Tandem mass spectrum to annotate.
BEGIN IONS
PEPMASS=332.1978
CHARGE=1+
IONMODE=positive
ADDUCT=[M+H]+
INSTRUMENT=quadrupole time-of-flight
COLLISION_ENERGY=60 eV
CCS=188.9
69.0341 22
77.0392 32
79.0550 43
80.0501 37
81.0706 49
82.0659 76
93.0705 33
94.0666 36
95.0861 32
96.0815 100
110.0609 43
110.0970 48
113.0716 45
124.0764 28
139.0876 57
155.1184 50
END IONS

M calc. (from [M+H]+): 332.1978 - 1.0073 = 331.1905 Da
Got 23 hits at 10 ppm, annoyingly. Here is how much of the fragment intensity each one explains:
C15H26FN3O4 -0.6 ppm, 100%
C11H25N9OS +0.7 ppm, 100%
C18H25N3O3 +2.8 ppm, 100%
C13H26ClN7O +5.4 ppm, 100%
C12H26N7O2P +5.9 ppm, 100%
Tie-break: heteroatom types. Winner C18H25N3O3 (+2.8 ppm, RDBE 8); runner-up C15H26FN3O4 needs more element kinds.
Explaining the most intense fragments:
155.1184 C8H15N2O+, loss of C10H11NO2
139.0876 C7H11N2O+, loss of C11H15NO2
96.0815 C6H10N+, loss of C12H16N2O3
82.0659 C5H8N+, loss of C13H18N2O3
81.0706 C6H9+, loss of C12H17N3O3
The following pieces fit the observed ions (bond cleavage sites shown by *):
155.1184 *N1CCC2(CC1)CNC(=O)C2
Candidate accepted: C1(=O)CC2(CCN(C(=O)NCC(C)Oc3ccccc3)CC2)CN1, C18H25N3O3.
